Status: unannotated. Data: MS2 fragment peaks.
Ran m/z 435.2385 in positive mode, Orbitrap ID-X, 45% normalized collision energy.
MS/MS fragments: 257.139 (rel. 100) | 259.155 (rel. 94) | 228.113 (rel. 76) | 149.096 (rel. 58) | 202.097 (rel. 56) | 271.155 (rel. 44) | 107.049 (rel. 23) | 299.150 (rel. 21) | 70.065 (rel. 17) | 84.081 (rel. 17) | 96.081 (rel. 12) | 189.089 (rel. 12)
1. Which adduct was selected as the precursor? [M+H]+
2. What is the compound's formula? C25H30N4O3
3. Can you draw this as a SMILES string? CC(C)c1ccc(OCC(=O)N2CCC(c3nn(C)c(=O)n3-c3ccccc3)CC2)cc1
